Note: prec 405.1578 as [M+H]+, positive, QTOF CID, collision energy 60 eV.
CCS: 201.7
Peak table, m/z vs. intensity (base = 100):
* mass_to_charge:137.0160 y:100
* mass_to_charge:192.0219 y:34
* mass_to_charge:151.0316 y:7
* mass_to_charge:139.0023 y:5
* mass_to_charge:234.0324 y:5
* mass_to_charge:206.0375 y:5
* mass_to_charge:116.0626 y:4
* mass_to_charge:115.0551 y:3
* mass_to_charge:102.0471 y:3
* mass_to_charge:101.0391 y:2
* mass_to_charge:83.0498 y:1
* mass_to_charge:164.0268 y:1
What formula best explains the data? C21H25ClN2O4. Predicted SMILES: CC1(C)CN(C(=O)CCc2ncc(-c3ccccc3Cl)o2)CC2(CCOC2)O1.
